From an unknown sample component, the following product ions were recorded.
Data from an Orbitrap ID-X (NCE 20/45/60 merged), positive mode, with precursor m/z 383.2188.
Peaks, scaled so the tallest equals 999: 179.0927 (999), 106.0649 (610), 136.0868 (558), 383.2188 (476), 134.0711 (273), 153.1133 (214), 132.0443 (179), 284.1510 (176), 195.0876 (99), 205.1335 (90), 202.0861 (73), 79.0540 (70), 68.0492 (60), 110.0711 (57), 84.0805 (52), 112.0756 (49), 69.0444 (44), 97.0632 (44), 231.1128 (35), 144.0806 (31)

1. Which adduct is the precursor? [M+H]+
2. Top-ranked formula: C20H26N6O2
3. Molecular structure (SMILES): Cc1nnc2n1CC(NC(=O)Nc1cccc(CN3CCCCC3=O)c1)CC2
